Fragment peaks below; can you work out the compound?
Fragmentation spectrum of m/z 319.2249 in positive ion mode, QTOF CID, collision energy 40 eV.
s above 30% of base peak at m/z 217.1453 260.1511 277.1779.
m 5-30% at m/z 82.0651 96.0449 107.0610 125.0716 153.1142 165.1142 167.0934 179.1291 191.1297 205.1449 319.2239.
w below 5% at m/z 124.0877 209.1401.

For [M+H]+ the neutral molecule weighs 319.2249 - 1.0073 = 318.2176.
The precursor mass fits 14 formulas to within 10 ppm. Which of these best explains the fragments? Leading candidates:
C16H26N6O +2.6 ppm, 100%
C16H34N2S2 +4.0 ppm, 54%
C11H26F4N6 +6.6 ppm, 47%
C15H30N2O5 +6.8 ppm, 54%
C16H26N6O accounts for m/z 217.1453 as C12H17N4+, something the runner-up C16H34N2S2 cannot do.
Formula C16H26N6O matches the most product ion signal (+2.6 ppm, 7 rings plus double bonds).
Which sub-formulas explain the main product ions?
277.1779 C13H21N6O+, loss of propene (C3H6)
260.1511 C13H18N5O+, loss of C3H9N
217.1453 C12H17N4+, loss of C4H10N2O
205.1449 C11H17N4+, loss of C5H10N2O
191.1297 C10H15N4+, loss of C6H12N2O
179.1291 C9H15N4+, loss of C7H12N2O
165.1142 C8H13N4+, loss of C8H14N2O
153.1142 C7H13N4+, loss of C9H14N2O
107.0610 C6H7N2+, loss of C10H20N4O
Observed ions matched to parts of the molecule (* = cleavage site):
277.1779 *N1C(=O)NC2CN(c3nnc(CC)c(CC)n3)CCC21
260.1511 *C(=O)NC1CN(c2nnc(CC)c(CC)n2)CCC1*
217.1453 *C1CCN(c2nnc(CC)c(CC)n2)CC1*
191.1297 *CCN(C*)c1nnc(CC)c(CC)n1
Candidate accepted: CCc1nnc(N2CCC3C(C2)NC(=O)N3C(C)C)nc1CC, C16H26N6O.
